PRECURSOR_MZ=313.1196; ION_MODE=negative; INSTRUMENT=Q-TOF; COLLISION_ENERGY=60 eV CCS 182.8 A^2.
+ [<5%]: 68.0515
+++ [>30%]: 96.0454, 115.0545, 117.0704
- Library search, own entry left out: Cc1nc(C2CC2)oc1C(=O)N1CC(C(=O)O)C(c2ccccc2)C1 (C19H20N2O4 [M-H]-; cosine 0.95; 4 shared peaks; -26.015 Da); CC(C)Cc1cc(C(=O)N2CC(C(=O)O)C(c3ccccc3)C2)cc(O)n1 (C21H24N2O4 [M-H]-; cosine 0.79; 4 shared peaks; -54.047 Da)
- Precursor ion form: [M-H]-
- Which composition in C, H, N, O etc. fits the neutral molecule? C17H18N2O4
- Annotate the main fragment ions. 117.0704 C9H9-; 115.0545 C9H7-; 96.0454 C5H6NO-
- Assigned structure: c1cccc(C2CN(C(=O)c3oc(C)nc3C)CC2C(=O)O)c1
